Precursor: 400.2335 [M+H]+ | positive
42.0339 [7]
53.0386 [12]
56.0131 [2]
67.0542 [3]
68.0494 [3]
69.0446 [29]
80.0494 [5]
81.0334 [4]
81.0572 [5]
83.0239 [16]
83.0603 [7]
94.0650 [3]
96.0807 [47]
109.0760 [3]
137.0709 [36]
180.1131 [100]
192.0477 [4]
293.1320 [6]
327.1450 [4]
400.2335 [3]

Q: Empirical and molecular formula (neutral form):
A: C21H29N5O3
Q: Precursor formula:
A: C21H30N5O3+
Q: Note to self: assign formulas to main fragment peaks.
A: 180.1131 C9H14N3O+; 137.0709 C7H9N2O+; 96.0807 C6H10N+
Q: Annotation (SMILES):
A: Cc1noc(C2CCN(CC(=O)Nc3ccccc3C(=O)NCC(C)C)CC2)n1
Q: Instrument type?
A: Orbitrap ID-X, MSn scans merged into one pseudo-MS2
Q: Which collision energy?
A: NCE 20/30/40/60 merged
